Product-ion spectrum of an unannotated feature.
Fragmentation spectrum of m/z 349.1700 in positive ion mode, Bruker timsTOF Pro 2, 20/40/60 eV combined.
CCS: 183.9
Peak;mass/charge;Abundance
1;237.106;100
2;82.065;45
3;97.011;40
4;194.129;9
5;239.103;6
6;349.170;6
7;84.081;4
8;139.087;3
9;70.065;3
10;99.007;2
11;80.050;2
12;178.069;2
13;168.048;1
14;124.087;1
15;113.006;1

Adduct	[M+H]+
Formula	C17H24N4O2S
Smiles	CC(C)c1nc(C2CCCN2CC(=O)N(C)Cc2ccsc2)no1
